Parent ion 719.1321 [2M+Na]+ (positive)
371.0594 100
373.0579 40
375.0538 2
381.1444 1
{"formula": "C17H17ClN2O2S", "rdbe": "10", "instrument": "Bruker timsTOF Pro 2", "collision_energy": "20 eV", "ccs": "250.1"}
